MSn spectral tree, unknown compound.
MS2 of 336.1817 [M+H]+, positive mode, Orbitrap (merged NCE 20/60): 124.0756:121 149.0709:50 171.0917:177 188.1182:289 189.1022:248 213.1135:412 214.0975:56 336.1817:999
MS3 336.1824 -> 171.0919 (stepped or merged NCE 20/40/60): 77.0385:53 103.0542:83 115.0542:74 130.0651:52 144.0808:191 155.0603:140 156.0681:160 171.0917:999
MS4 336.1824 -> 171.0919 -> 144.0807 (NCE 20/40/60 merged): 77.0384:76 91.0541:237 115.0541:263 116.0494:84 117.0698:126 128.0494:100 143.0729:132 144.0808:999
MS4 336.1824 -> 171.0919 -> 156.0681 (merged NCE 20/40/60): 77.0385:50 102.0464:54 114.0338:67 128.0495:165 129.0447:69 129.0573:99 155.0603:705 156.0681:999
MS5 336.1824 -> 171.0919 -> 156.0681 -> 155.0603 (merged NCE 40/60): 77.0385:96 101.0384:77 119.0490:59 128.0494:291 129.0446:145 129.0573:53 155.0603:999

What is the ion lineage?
C19H22N5O+ -(C8H11N3O)-> C11H11N2+ -(CHN)-> C10H10N+
C19H22N5O+ -(C8H11N3O)-> C11H11N2+ -(CH3)-> C10H8N2+ -(H)-> C10H7N2+
Formula	C19H21N5O
Smiles	[nH]1c(Nc2nc(C)c3cc(C)cc(C)c3n2)nc(=O)c2c1CCCC2
